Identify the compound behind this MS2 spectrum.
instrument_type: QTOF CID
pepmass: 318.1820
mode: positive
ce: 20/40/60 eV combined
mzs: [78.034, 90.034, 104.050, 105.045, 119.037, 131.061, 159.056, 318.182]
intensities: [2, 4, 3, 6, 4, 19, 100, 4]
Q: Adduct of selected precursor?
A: [M+H]+
Q: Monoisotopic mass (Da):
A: 317.1739
Q: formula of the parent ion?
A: C17H24N3O3+
Q: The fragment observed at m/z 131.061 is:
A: C8H7N2+
Q: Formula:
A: C17H23N3O3
Q: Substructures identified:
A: ester, amide, methoxy, pyridine, imidazole
Q: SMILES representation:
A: c1(C)nc(C(=O)N(CCC(=O)OC)CC(C)C)c2ccccn12
